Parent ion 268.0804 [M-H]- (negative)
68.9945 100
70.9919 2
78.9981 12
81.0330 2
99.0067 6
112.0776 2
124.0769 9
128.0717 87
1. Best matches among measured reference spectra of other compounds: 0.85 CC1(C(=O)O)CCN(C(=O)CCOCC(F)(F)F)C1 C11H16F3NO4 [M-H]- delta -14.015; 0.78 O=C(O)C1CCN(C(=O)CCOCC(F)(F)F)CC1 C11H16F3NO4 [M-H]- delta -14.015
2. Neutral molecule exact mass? 269.0875
3. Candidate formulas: C10H14F3NO4 (+0.7 ppm), C6H13F2N7OS (+2.4 ppm), C10H17F2NO3S (-7.6 ppm); 22 CHNOPSFCl formulas within 10 ppm
4. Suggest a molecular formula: C10H14F3NO4
5. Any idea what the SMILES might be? O=C(O)C1CCCCN1C(=O)COCC(F)(F)F
6. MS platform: Bruker timsTOF Pro 2
7. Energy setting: 60 eV
8. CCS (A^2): 164.6
